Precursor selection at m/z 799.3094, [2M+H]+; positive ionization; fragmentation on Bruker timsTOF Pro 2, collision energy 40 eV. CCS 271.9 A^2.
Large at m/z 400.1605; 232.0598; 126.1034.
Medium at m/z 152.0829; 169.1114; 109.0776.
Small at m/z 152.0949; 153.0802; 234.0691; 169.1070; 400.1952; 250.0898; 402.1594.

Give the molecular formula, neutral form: C20H22FN5OS. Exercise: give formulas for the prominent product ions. 400.1605 C20H23FN5OS+, 126.1034 C6H12N3+. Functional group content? urea, benzene ring, imidazole, thiazole, aryl fluoride. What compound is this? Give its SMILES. CC(NC(=O)NC1CCCc2nc(-c3ccc(F)cc3)sc21)c1nccn1C. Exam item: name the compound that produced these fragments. 3-[2-(4-fluorophenyl)-4,5,6,7-tetrahydro-1,3-benzothiazol-7-yl]-1-[1-(1-methyl-1H-imidazol-2-yl)ethyl]urea.
